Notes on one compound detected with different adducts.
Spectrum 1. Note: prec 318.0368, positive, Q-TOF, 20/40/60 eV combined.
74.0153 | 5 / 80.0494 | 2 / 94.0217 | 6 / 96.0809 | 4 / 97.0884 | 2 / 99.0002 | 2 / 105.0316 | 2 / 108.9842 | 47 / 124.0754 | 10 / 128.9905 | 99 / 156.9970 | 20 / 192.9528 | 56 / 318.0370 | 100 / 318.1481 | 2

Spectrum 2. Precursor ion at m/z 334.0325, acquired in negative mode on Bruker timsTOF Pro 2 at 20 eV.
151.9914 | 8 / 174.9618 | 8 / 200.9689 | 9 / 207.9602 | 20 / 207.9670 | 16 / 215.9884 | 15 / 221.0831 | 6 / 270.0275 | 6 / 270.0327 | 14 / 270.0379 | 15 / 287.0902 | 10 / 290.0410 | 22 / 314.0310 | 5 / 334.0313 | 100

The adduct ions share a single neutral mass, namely 335.0401 from 318.0368 as [M+H-H2O]+; 335.0398 from 334.0325 as [M-H]-.
formula: C13H15ClFNO4S
fragments: from the [M-H]- precursor, 290.0410 C12H14ClFNO2S-, 270.0275 C11H9FNO4S-, 215.9884 C8H7ClNO2S-, 174.9618 C6H4ClO2S-
smiles: O=C(O)CCC1CCCN1S(=O)(=O)c1cccc(Cl)c1F
name: 3-[1-(3-chloro-2-fluorobenzenesulfonyl)pyrrolidin-2-yl]propanoic acid
